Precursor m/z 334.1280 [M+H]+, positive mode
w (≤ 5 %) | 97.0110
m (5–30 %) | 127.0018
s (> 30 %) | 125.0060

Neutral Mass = 333.1199
Formula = C18H20FNO2S
Smiles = Cc1ccsc1C(=O)NCC1(c2cccc(F)c2)CCOCC1
Instrument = Bruker timsTOF Pro 2
Collision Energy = 40 eV
Ccs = 174.4
